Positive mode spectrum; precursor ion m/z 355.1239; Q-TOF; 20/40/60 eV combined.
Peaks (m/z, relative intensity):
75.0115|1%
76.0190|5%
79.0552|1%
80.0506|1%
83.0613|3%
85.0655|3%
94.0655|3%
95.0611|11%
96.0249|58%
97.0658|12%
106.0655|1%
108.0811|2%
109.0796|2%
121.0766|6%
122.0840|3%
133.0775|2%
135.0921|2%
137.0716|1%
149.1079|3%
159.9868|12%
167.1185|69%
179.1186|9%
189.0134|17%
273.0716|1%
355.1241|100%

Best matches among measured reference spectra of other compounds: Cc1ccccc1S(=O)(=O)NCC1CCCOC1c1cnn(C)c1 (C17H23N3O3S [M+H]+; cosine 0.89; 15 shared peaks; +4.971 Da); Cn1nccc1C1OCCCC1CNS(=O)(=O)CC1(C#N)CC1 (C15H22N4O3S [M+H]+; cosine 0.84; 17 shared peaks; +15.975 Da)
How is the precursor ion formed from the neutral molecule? [M+H]+
Best-fit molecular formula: C15H19FN4O3S
Product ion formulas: 159.9868 C5H3FNO2S+, 121.0766 C7H9N2+, 97.0658 C6H9O+, 96.0249 C5H3FN+, 83.0613 C4H7N2+
Annotated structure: Cn1nccc1C1OCCCC1CNS(=O)(=O)c1cncc(F)c1
So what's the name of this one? 5-fluoro-N-{[(2R,3S)-2-(1-methyl-1H-pyrazol-5-yl)oxan-3-yl]methyl}pyridine-3-sulfonamide
